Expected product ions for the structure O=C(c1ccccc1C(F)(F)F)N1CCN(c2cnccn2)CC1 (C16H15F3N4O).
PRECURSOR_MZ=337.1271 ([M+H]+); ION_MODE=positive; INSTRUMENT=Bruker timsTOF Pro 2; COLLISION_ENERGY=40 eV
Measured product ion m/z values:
81.0454 = 22;
145.0268 = 153 "C7H4F3+";
148.0875 = 39;
164.1065 = 20;
173.0216 = 1000 "C8H4F3O+";
242.0802 = 57 "C12H11F3NO+"
